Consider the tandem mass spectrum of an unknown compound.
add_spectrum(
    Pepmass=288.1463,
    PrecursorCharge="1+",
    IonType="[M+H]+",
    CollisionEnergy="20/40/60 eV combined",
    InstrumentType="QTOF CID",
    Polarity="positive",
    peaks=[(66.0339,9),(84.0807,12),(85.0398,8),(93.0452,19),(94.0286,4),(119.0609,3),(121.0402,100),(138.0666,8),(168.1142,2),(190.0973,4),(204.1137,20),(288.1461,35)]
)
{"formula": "C14H17N5O2", "groups": "amide; pyrazole; pyrimidine", "smiles": "Cc1ncncc1C(=O)NC1CCCC1Oc1cn[nH]c1"}
